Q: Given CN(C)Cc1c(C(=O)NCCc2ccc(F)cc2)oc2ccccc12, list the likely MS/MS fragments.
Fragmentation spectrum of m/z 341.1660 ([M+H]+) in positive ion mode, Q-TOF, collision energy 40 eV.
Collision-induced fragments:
103.0547 38 C8H7+
123.0608 100 C8H8F+
131.0499 11
146.0406 6 C9H5FN+
159.0450 92 C10H7O2+
164.0516 5 C9H7FNO+
174.0556 10 C10H8NO2+
296.1095 24 C18H15FNO2+
